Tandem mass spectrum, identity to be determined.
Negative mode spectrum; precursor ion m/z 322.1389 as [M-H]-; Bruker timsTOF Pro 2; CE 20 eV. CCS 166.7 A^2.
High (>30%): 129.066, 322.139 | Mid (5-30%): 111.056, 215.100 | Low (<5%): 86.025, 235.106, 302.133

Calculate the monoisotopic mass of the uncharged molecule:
323.1457
Precursor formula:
C13H19F3N3O3-
Interpreted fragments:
235.106 C10H14F3N2O-; 215.100 C10H13F2N2O-; 129.066 C5H9N2O2-; 111.056 C5H7N2O-; 86.025 C3H4NO2-
Formula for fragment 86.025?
C3H4NO2-
The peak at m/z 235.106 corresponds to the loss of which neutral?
C3H5NO2
Give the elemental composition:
C13H20F3N3O3
Calculate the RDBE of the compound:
4
Groups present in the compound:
amide, urea, morpholine, trifluoromethyl
Predicted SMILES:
NC(=O)C1CN(C(=O)NC(C2CCCC2)C(F)(F)F)CCO1
